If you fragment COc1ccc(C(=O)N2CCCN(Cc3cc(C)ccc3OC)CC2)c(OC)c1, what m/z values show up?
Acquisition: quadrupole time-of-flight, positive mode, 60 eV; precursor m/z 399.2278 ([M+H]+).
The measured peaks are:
{"data": [[105.0704, 1000, "C8H9+"], [165.0552, 713, "C9H9O3+"], [79.0548, 222, "C6H7+"], [77.0391, 209, "C6H5+"], [122.0368, 156, "C7H6O2+"], [103.0548, 139, "C8H7+"], [135.0809, 134, "C9H11O+"], [150.0316, 79, "C8H6O3+"], [135.0445, 64, "C8H7O2+"], [107.0860, 40, "C8H11+"], [109.0653, 37, "C7H9O+"], [107.0133, 35], [107.0497, 35, "C7H7O+"], [92.0263, 26, "C6H4O+"], [91.0548, 25, "C7H7+"]]}
CCS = 195.3
